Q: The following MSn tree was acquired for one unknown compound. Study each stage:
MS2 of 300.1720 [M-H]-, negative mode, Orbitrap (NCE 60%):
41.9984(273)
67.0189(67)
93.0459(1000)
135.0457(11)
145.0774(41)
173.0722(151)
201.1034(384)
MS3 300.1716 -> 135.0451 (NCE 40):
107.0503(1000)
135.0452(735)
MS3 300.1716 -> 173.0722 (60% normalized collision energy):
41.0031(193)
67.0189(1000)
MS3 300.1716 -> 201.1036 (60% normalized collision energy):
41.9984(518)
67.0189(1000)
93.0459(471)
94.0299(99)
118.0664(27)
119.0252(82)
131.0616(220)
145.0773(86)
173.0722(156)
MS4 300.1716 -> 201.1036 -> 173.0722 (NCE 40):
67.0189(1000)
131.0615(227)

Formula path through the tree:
C17H22N3O2- -(C9H15N3)-> C8H7O2-
C17H22N3O2- -(C7H13NO)-> C10H9N2O-
C17H22N3O2- -(C5H9NO)-> C12H13N2O- -(C2H4)-> C10H9N2O-
Empirical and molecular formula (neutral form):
C17H23N3O2
Annotation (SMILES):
O=C(Nc1ccncc1)C1CCCCC1C(=O)N1CCCC1
